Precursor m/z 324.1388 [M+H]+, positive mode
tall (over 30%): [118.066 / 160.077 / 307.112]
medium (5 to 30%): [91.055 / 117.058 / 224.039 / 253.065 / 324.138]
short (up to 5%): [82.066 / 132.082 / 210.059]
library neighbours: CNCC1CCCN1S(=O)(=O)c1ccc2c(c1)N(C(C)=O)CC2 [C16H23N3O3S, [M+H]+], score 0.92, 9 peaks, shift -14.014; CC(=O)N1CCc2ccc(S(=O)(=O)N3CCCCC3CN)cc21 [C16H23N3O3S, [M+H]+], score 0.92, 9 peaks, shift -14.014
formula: C15H21N3O3S
precursor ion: C15H22N3O3S+
fragments: 307.112 C15H19N2O3S+, 253.065 C11H13N2O3S+, 224.039 C10H10NO3S+, 160.077 C10H10NO+, 118.066 C8H8N+, 117.058 C8H7N+, 91.055 C7H7+
name: 1-{6-[(3-aminopiperidin-1-yl)sulfonyl]-2,3-dihydro-1H-indol-1-yl}ethan-1-one
smiles: CC(=O)N1CCc2ccc(S(=O)(=O)N3CCCC(N)C3)cc21
instrument: Bruker timsTOF Pro 2
collision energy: 20/40/60 eV combined
